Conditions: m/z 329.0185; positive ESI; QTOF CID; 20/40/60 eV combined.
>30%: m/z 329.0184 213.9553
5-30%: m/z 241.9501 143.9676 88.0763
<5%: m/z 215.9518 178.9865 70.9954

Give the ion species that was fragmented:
[M+H]+
Elemental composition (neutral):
C13H13ClN2O2S2
Functional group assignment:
amide, morpholine, thiophene, thiazole, aryl chloride
Proposed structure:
c1cc(Cl)sc1-c1nc(CC(=O)N2CCOCC2)cs1
Structure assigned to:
2-[2-(5-chlorothiophen-2-yl)-1,3-thiazol-4-yl]-1-(morpholin-4-yl)ethan-1-one
